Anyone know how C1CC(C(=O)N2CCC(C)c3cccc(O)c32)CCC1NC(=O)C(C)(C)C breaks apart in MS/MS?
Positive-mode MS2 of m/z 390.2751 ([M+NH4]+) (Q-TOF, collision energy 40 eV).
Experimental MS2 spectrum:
large [above 30% of base peak]:
182.154
medium [5-30%]:
240.241 298.238
Ion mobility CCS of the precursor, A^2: 273.6
